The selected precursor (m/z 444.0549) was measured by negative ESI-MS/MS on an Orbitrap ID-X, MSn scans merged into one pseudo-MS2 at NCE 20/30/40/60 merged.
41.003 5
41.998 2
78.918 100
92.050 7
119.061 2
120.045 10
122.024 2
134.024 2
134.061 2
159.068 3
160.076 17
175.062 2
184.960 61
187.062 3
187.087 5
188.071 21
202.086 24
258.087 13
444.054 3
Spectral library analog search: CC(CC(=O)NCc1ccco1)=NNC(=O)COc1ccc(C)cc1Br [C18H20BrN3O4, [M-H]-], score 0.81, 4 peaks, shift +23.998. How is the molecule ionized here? [M-H]-. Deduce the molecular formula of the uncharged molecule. C20H20BrN3O4. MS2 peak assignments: 258.087 C13H12N3O3-; 188.071 C11H10NO2-; 184.960 C7H6BrO-; 160.076 C10H10NO-; 78.918 Br-. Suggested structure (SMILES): Cc1cc(Br)ccc1OCC(=O)NNC(=O)c1ccc(NC(=O)C2CC2)cc1.
